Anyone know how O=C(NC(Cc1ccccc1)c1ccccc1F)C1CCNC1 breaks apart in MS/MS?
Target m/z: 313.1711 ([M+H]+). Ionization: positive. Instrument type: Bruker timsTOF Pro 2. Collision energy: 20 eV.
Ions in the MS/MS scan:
S, >30% | 199.0927 [C14H12F+] 313.1723 [C19H22FN2O+]
M, 5-30% | 98.0606 [C5H8NO+] 115.0874 [C5H11N2O+]
W, <5% | 86.0605 [C4H8NO+] 216.1186 [C14H15FN+] 228.1190 [C15H15FN+] 284.1435 [C18H19FNO+]
CCS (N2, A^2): 177.1
